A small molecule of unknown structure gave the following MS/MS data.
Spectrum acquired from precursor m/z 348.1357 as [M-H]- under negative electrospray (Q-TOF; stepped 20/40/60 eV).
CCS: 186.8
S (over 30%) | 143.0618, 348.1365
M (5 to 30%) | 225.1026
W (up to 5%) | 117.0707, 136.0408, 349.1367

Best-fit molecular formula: C20H19N3O3
Key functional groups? amide; benzene ring; pyridine; piperidine; furan
Candidate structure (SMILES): O=C(Nc1ccc2ccccc2n1)C1CCCN(C(=O)c2ccco2)C1
